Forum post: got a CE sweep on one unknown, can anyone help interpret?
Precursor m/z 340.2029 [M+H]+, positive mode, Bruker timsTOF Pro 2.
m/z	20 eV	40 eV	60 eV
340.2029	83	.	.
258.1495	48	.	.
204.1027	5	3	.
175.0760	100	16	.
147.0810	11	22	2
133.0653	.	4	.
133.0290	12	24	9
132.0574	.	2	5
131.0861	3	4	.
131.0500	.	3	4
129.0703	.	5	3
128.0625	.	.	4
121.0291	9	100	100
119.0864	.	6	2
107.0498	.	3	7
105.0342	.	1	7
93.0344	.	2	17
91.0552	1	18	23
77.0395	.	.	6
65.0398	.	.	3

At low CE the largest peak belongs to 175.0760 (C11H11O2+); by high CE, 121.0291 (C7H5O2+) is largest.
Top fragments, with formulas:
258.1495 C16H20NO2+, 175.0760 C11H11O2+, 147.0810 C10H11O+, 133.0290 C8H5O2+, 121.0291 C7H5O2+, 93.0344 C6H5O+, 91.0552 C7H7+
Based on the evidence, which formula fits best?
C20H25N3O2
2D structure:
Cc1nccn1C1CCCN(C(=O)c2ccccc2OCC2CC2)C1
